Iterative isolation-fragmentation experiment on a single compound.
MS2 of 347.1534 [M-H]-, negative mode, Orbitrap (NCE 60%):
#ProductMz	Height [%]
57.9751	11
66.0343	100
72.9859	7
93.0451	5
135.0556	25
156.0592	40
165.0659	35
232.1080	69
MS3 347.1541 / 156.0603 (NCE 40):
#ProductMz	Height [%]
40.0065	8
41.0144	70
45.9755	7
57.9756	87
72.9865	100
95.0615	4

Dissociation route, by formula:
C17H23N4O2S-, minus C11H13NO2 gives C6H10N3S-
Question: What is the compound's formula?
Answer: C17H24N4O2S
Question: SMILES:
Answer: CC(C)Cc1nnc(NC(=O)CC2(n3cccc3)CCOCC2)s1
Question: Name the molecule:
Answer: EiM08-38804
